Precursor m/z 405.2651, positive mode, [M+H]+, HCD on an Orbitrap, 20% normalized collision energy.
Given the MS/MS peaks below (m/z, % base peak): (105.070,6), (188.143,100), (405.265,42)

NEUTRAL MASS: 404.2576
PRECURSOR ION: C25H33N4O+
FRAGMENTS: 188.143 C13H18N+; 105.070 C8H9+
FORMULA: C25H32N4O
RDBE: 12
CLASS: Piperidines / Benzylpiperidines
GROUPS: tertiary amine; benzene ring; piperidine; imidazole
NAME: TBPB
SMILES: Cc1ccccc1CN1CCC(N2CCC(n3c(=O)[nH]c4ccccc43)CC2)CC1
